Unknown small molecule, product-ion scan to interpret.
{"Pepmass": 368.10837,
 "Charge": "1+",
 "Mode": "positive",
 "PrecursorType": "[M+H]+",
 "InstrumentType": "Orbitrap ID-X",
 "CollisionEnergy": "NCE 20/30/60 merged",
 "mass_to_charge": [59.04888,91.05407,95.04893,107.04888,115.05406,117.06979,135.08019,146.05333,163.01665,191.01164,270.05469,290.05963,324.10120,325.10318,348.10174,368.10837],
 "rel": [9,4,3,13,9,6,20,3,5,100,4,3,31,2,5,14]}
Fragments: 348.10174 C17H14BF3NO3+, 191.01164 C8H3F4O+, 163.01665 C7H3F4+, 146.05333 C8H7BO2+, 135.08019 C9H11O+, 117.06979 C9H9+, 115.05406 C9H7+, 59.04888 C3H7O+
Formula: C17H14BF4NO3
Rdbe: 10
Class: Benzenoids > Benzene and substituted derivatives > Trifluoromethylbenzenes
Smiles: CC1(C)OB(O)c2cc(NC(=O)c3ccc(F)cc3C(F)(F)F)ccc21
Name: Acoziborole
